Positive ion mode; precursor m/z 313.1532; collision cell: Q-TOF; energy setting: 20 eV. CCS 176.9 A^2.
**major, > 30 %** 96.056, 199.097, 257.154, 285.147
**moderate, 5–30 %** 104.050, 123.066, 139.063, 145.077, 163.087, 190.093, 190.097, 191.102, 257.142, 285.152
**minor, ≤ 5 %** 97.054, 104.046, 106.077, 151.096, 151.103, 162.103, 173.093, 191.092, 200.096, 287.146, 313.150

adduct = [M+H]+
formula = C14H16N8O
fragments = 139.063 C5H7N4O+, 123.066 C5H7N4+, 96.056 C4H6N3+
smiles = Cc1nc(CNC(=O)C(C)n2nnc(-c3ccccc3)n2)n[nH]1
